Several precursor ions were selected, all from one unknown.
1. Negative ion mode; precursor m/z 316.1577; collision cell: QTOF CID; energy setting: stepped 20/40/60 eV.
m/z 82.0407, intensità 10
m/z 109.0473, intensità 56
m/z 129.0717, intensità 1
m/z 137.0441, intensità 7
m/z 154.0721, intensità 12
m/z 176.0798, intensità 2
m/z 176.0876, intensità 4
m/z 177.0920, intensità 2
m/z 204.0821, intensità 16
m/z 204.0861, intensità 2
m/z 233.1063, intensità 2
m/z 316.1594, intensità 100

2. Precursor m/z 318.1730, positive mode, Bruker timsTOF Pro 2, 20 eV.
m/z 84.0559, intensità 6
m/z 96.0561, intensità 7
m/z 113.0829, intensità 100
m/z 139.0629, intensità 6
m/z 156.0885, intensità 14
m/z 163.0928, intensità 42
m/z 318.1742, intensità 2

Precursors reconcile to 317.1650 from 316.1577 as [M-H]-; 317.1657 from 318.1730 as [M+H]+.
formula	C16H20FN5O
fragments	from the [M-H]- precursor, 176.0876 C11H11FN-, 154.0721 C5H8N5O-, 109.0473 C7H6F-, 82.0407 C3H4N3-
smiles	C1Cc2c(F)cccc2C(NC(=O)NCc2ncnn2C)C1C
name	1-(5-fluoro-2-methyl-1,2,3,4-tetrahydronaphthalen-1-yl)-3-[(1-methyl-1H-1,2,4-triazol-5-yl)methyl]urea
